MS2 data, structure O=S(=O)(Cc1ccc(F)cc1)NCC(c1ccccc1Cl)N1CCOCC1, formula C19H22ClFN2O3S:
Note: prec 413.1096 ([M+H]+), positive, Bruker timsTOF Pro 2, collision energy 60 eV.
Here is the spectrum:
- > 30 %: 109.045
- 5–30 %: 83.029 88.076
Collision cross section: 186.7
